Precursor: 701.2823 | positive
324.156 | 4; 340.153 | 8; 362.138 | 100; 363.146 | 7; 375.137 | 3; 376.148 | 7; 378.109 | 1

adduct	[2M+Na]+
formula	C20H21NO4
instrument	Bruker timsTOF Pro 2
collision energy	20 eV
ccs	241.7
